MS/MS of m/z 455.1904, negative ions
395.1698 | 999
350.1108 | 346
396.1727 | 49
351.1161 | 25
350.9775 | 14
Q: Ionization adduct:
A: [M+CH3COO]-
Q: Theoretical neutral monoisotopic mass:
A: 396.1773
Q: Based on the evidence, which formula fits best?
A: C19H23F3N4O2
Q: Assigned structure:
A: Cc1nc(C(=O)N(CCN(C)C)Cc2cccc(C(F)(F)F)c2)c(=O)[nH]c1C
Q: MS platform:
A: Bruker timsTOF Pro 2
Q: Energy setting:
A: 20 eV
Q: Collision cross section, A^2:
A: 209.0
